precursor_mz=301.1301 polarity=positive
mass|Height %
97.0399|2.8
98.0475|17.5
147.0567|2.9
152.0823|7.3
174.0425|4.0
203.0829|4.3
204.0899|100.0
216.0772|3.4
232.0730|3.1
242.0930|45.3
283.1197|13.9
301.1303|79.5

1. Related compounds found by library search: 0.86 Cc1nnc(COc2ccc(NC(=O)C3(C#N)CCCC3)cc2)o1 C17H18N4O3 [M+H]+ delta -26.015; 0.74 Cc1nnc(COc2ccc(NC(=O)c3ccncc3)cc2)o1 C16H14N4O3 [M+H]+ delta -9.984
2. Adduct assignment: [M+H]+
3. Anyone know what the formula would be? C15H16N4O3
4. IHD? 10
5. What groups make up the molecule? amide; nitrile; benzene ring
6. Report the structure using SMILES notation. N#CC(C)(C)C(=O)Nc1ccc(OCc2nnc(C)o2)cc1
7. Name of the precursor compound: 2-cyano-2,2-dimethyl-N-{4-[(5-methyl-1,3,4-oxadiazol-2-yl)methoxy]phenyl}acetamide
8. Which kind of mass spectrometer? Bruker timsTOF Pro 2
9. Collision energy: 20 eV
10. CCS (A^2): 167.5
